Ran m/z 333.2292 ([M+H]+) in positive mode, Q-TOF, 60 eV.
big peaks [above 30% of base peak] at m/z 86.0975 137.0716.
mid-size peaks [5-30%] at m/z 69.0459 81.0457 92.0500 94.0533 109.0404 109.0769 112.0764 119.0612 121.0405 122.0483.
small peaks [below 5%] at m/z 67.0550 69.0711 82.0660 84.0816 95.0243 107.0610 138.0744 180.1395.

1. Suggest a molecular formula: C18H28N4O2
2. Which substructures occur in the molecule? amide, piperidine, pyrazole
3. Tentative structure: CC(C)c1[nH]ncc1C(=O)NC1CCC(C(=O)N2CCCCC2)C1
4. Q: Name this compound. N-[(1S,3R)-3-(piperidine-1-carbonyl)cyclopentyl]-5-(propan-2-yl)-1H-pyrazole-4-carboxamide
